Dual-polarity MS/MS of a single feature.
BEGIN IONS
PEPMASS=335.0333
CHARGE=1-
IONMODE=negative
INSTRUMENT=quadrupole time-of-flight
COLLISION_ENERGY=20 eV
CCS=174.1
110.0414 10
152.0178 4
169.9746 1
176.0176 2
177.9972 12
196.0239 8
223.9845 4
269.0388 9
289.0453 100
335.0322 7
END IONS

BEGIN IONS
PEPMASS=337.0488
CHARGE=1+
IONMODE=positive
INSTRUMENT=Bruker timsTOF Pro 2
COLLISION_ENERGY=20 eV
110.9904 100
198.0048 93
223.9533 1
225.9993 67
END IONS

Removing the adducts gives 336.0406 from 335.0333 as [M-H]-; 336.0415 from 337.0488 as [M+H]+.
{"formula": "C15H13FN2O2S2", "fragments": "from the [M+H]+ precursor, 225.9993 C9H8NO2S2+; 110.9904 C5H3OS+", "smiles": "O=C(Nc1ccccc1F)C1CSCN1C(=O)c1ccsc1"}
